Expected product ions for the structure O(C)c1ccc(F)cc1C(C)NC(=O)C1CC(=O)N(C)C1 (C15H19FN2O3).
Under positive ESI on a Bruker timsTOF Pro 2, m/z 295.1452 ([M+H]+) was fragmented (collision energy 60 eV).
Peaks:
m/e: 75.0241,77.0399,79.0557,90.0478,91.0561,92.0273,95.0302,97.0466,101.0397,102.0471,103.0549,109.0458,118.0423,121.0457,123.0612,133.0657,137.0403,138.0480,153.0716
abundance: 0.046,0.833,0.035,0.048,0.026,0.025,0.052,0.090,0.177,0.117,1.000,0.660,0.083,0.060,0.049,0.051,0.200,0.900,0.085
Collision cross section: 173.5
